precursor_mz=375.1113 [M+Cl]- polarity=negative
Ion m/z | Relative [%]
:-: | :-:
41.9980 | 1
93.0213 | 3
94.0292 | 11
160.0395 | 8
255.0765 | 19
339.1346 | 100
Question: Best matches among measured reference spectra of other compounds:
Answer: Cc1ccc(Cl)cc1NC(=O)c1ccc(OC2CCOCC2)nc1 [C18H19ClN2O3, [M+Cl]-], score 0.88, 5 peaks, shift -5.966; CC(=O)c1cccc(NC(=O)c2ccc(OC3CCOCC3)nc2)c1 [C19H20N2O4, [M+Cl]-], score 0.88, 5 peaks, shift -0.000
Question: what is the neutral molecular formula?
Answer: C19H20N2O4
Question: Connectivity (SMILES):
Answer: CC(=O)c1ccc(NC(=O)c2ccnc(OC3CCOCC3)c2)cc1
Question: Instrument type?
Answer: Orbitrap ID-X, MSn scans merged into one pseudo-MS2
Question: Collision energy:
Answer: stepped or merged NCE 15/20/40/60
